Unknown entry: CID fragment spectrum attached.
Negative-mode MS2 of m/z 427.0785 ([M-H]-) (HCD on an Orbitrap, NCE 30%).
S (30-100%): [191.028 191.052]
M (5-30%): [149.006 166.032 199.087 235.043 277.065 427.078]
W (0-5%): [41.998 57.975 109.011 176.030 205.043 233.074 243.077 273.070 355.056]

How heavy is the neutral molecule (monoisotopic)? 428.0864. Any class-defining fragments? 41.998 = cyanate. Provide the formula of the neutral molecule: C21H20N2O4S2. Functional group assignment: carboxylic acid; amide; methoxy; thioether; benzene ring; thiazole. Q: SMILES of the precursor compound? COc1ccc(-c2nc(NC(=O)CSc3ccccc3)sc2CCC(=O)O)cc1.
